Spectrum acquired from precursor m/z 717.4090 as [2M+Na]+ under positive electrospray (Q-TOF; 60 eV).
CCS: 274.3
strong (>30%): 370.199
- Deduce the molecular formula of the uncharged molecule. C20H29NO4
- Best-matching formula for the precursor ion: C40H58N2NaO8+
- Annotated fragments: 370.199 C20H29NNaO4+
